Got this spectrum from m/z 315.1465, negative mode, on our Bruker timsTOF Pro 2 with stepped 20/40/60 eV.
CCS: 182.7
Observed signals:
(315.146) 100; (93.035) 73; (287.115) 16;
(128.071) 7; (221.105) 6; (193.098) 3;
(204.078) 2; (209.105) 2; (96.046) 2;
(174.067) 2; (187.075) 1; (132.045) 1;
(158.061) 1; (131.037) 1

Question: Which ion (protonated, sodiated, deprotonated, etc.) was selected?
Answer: [M-H]-
Question: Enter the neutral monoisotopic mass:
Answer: 316.1535
Question: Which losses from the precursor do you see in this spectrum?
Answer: C2H4 (ethylene) to 287.115
Question: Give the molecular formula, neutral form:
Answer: C16H20N4O3
Question: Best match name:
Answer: 1-methoxy-N-{[3-(phenoxymethyl)-1H-1,2,4-triazol-5-yl]methyl}cyclobutane-1-carboxamide
Question: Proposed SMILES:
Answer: COC1(C(=O)NCc2nc(COc3ccccc3)n[nH]2)CCC1
